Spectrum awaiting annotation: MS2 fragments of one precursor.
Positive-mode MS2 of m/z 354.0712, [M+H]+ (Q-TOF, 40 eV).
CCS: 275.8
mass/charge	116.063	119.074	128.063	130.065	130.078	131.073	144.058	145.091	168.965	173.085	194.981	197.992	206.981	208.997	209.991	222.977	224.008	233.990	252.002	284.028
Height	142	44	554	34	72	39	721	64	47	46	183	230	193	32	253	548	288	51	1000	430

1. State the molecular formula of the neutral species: C16H20BrNO3
2. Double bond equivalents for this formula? 7
3. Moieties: ester, amide, methoxy, benzene ring, pyrrolidine, aryl bromide
4. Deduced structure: CCCC(=O)N1CC(C(=O)OC)C(c2ccc(Br)cc2)C1
